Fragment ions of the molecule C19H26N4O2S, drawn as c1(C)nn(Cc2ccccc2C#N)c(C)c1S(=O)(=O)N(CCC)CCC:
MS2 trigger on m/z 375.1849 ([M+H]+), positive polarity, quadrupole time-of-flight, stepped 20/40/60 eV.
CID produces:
30-100%: 375.185 [C19H27N4O2S+], 274.065 [C13H12N3O2S+], 116.050 [C8H6N+]. 5-30%: 292.075, 167.073 [C12H9N+], 164.075 [C6H14NO2S+], 100.113 [C6H14N+], 89.039 [C7H5+]. 0-5%: 166.067 [C12H8N+], 122.028 [C3H8NO2S+].
